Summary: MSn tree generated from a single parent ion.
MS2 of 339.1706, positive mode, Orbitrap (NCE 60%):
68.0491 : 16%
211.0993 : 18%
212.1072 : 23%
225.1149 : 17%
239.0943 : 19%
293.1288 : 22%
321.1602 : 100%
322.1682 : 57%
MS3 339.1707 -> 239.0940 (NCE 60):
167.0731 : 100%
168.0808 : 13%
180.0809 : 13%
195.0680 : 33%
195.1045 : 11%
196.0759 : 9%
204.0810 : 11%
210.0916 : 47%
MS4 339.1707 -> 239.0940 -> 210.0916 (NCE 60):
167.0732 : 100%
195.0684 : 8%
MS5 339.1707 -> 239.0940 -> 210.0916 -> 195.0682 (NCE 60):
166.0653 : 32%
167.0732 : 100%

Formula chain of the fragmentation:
C20H23N2O3+ -(C5H10NO)-> C15H13NO2+ -(CHO)-> C14H12NO+ -(CH3)-> C13H9NO+
1. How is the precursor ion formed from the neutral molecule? [M+H]+
2. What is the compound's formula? C20H22N2O3
3. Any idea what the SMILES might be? COc1ccc2c(c1)N1C(=O)CC34C=CC[N+]5([O-])CCC2C(CC3)C145
